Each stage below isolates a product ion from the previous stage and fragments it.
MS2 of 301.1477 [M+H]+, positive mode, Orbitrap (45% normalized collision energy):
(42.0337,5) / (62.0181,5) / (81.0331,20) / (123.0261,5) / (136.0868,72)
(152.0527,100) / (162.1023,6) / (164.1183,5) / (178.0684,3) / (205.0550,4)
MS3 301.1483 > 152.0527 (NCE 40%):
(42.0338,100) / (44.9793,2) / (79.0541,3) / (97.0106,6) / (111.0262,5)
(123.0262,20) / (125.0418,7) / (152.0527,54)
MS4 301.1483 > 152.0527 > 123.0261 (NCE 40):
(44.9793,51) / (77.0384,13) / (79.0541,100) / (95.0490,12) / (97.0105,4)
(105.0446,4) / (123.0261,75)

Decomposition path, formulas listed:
C16H21N4S+ -(C8H11N3)-> C8H10NS+ -(CH3N)-> C7H7S+
Identify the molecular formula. C16H20N4S
Elucidated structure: C1C(N2CCc3sccc3C2)CN1c1ncnc(C)c1C
